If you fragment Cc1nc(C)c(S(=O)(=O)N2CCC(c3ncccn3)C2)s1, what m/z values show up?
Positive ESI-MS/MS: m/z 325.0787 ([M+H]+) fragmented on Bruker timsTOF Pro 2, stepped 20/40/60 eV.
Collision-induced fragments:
>30%: 212.0501, 325.0799. 5-30%: 107.0612, 119.0613, 121.0763, 148.0877, 175.9842. <5%: 70.9962, 81.0459, 112.0223, 113.0300, 131.0615.
